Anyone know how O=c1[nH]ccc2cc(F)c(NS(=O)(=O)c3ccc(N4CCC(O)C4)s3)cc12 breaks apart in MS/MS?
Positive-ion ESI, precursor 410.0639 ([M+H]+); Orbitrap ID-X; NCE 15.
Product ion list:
large (above 30% of base peak): m/z 169.0558 [C8H11NOS+]
medium (5-30%): m/z 346.1033
small (below 5%): m/z 410.0662 [C17H17FN3O4S2+] 313.1233 168.0482 [C8H10NOS+]
